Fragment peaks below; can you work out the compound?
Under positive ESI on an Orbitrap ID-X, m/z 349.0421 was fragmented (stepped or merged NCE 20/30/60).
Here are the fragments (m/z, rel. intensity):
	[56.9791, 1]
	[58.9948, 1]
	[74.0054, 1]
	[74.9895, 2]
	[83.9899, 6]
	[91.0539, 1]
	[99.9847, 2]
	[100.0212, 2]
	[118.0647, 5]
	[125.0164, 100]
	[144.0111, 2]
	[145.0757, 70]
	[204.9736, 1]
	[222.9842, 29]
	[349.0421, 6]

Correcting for [M+H]+, the parent compound comes out at 349.0421 - 1.0073 = 348.0348 Da.
At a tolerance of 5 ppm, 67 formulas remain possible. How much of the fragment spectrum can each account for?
C14H12N4O3S2 -0.7 ppm, 100%
C12H14FN2O5PS +0.9 ppm, 100%
C9H13ClN8OS2 +1.7 ppm, 99%
C14H9F5N2OS -2.2 ppm, 87%
C11H10F2N4O5S +2.4 ppm, 99%
Tie-break: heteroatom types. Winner C14H12N4O3S2 (-0.7 ppm, RDBE 11); runner-up C12H14FN2O5PS needs more element kinds.
Fragment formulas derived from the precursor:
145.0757 C9H9N2+, loss of C5H4N2O3S2
125.0164 C5H5N2S+, loss of C9H8N2O3S
83.9899 C3H2NS+, loss of C11H11N3O3S
With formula C14H12N4O3S2, the structure that explains the spectrum is Cc1ncc(C(=O)NS(=O)(=O)c2cnn(-c3ccccc3)c2)s1.
Alternative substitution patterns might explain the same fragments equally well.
